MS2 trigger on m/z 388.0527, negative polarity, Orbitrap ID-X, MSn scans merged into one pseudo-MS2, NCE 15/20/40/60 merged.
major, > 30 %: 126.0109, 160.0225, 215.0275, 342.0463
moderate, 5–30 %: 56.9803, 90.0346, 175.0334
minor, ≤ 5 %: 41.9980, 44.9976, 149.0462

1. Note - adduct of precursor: [M+HCOO]-
2. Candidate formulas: C23H6FN3 (-0.2 ppm), C17H14ClN3OS (-0.3 ppm), C9H16Cl2FN7S (-1.2 ppm), C10H11ClFN9S (+4.2 ppm), C12H9ClF3N7 (-4.4 ppm); 48 CHNOPSFCl formulas within 5 ppm
3. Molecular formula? C17H14ClN3OS
4. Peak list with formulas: 342.0463 C17H13ClN3OS-, 160.0225 C9H6NS-, 126.0109 C6H5ClN-
5. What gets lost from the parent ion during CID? CH2O2 (formic acid from the adduct) to 342.0463
6. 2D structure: O=C(NCc1ccnc(-c2cccs2)c1)Nc1ccccc1Cl
